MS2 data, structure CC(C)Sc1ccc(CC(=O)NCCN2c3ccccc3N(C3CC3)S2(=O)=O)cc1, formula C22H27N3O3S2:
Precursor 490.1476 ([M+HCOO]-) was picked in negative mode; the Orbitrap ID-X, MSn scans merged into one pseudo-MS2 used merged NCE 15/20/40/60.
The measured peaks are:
abundant (30-100%)	44.9977, 117.0459, 130.0536 [C8H6N2-], 209.0386 [C9H9N2O2S-]
less abundant (5-30%)	63.9623 [O2S-], 133.0407, 143.0614 [C9H7N2-]
